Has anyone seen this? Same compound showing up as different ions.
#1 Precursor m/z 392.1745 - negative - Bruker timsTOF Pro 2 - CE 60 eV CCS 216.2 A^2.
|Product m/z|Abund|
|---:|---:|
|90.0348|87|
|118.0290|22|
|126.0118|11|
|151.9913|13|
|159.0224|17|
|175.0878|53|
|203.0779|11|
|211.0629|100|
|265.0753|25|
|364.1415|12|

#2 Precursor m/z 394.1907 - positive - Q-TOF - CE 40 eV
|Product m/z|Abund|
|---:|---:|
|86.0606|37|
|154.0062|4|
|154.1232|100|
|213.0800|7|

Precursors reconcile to 393.1818 from 392.1745 as [M-H]-, 393.1834 from 394.1907 as [M+H]+.
- Top-ranked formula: C20H28ClN3O3
- Annotate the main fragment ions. from the [M-H]- precursor, 265.0753 C13H14ClN2O2-, 211.0629 C10H12ClN2O-, 175.0878 C10H11N2O-, 118.0290 C7H4NO-, 90.0348 C6H4N-
- Best-matching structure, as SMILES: CCCNC(=O)c1ccc(NC(=O)C2COCCN2CC2CCC2)cc1Cl
